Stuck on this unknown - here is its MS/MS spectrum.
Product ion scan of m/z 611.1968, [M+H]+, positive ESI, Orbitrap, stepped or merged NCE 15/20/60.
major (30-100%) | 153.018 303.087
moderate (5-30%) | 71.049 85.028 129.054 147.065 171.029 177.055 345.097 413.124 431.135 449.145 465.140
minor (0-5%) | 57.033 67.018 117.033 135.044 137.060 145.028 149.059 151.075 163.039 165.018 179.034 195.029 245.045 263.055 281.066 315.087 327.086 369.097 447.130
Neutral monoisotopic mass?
610.1898
Exercise: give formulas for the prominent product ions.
303.087 C16H15O6+, 177.055 C10H9O3+, 153.018 C7H5O4+
What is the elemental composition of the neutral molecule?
C28H34O15
Compound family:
Phenylpropanoids and polyketides > Flavonoids > Flavonoid glycosides
Which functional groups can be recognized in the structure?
ketone; phenol; alcohol; methoxy; glycoside; benzene ring
Assigned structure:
COc1ccc(C2CC(=O)c3c(O)cc(OC4OC(COC5OC(C)C(O)C(O)C5O)C(O)C(O)C4O)cc3O2)cc1O
Best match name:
hesperidin
What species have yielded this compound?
Citrus reticulata, Citrus deliciosa, Citrus unshiu, Citrus maxima, among others
